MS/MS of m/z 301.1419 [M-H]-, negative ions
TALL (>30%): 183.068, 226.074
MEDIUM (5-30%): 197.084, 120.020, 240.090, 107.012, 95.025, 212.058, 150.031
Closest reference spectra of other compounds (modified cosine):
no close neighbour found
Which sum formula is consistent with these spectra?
C14H18N6O2
Double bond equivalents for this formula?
9
Which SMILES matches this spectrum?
CCn1nccc1CN(CCO)c1ncnc2onc(C)c12
Instrument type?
Orbitrap ID-X
Energy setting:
NCE 60
